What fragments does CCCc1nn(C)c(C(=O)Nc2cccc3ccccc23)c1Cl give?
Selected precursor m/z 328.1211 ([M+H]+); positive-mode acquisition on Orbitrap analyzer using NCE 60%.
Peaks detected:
41.0384,5.9 [C3H5+] 43.0540,5.8 [C3H7+] 75.9945,11.8 90.0101,6.2 115.0538,16.9 116.0258,2.9 117.0210,100.0 [C4H6ClN2+] 130.0287,4.7 [C8H4NO+] 135.0437,2.3 142.0648,28.6 [C10H8N+] 143.0002,3.3 [C5H4ClN2O+] 151.0865,2.6 [C8H11N2O+] 155.0600,3.2 159.0679,20.3 [C7H12ClN2+] 170.0596,4.6 [C11H8NO+] 185.0474,46.9 [C8H10ClN2O+]
